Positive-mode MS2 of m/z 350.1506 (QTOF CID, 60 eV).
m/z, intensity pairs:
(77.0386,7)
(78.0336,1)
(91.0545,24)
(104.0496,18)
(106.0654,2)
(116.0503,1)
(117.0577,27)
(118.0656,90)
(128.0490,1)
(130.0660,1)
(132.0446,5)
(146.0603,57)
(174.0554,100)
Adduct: [M+H]+
Formula: C20H19N3O3
Smiles: O=C1CCc2cc(C(=O)Nc3ccc(N4CCCC4=O)cc3)ccc2N1
